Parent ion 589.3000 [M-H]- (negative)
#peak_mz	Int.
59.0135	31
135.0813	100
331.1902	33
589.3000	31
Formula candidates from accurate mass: C24H50N2O12S (-2.0 ppm), C19H47N10O7PS (-2.5 ppm), C31H47ClN4O3S (+2.6 ppm), C32H46O10 (-3.1 ppm), C32H37F3N8 (-3.5 ppm); 187 CHNOPSFCl formulas within 5 ppm
What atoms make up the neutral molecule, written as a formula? C32H46O10
Parent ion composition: C32H45O10-
Which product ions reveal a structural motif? 59.0135 = acetate or sugar cross-ring ion
Anyone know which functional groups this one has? carboxylic acid, ester, ketone, alcohol
Q: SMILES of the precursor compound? CC(=O)OC(C)(C)C=CC(=O)C(C)(O)C1C(O)CC2(C)C3CC=C(C(C)(C)C(=O)O)C(CC(=O)O)C3(C)C(=O)CC12C
Instrument: Orbitrap ID-X
CE: 20% (normalized)
